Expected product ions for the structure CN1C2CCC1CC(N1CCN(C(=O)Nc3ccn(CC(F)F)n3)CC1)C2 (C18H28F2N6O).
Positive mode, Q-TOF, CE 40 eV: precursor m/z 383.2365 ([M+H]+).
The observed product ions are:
mass_to_charge: [98.097,124.113,174.049,210.197,383.238]
h: [0.05,1.00,0.04,0.10,0.03]
ann: ["C6H12N+","C8H14N+","C6H6F2N3O+","C12H24N3+","C18H29F2N6O+"]
